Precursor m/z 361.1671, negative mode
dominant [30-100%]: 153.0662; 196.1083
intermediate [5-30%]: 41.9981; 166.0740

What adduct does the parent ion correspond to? [M-H]-. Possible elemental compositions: C11H28F2N6OS2 (+2.7 ppm), C18H23FN4O3 (-2.9 ppm), C12H28ClFN4O5 (+3.2 ppm), C9H25F2N8O3P (-3.2 ppm); 33 CHNOPSFCl formulas within 5 ppm. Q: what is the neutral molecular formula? C18H23FN4O3. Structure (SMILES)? CCc1ccc(NC(=O)N2CCC3(C2)NC(=O)N(C(C)C)C3=O)cc1F. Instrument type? Orbitrap ID-X. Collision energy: NCE 60.
